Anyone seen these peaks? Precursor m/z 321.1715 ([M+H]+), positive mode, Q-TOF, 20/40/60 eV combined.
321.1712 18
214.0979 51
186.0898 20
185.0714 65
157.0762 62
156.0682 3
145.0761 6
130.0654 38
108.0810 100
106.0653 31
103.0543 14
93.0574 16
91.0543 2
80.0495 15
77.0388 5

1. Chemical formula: C19H20N4O
2. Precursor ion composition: C19H21N4O+
3. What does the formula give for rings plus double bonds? 12
4. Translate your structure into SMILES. CC(c1cccnc1)N(C)Cc1ccc(Oc2cnccn2)cc1
5. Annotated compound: methyl({[4-(pyrazin-2-yloxy)phenyl]methyl})[1-(pyridin-3-yl)ethyl]amine
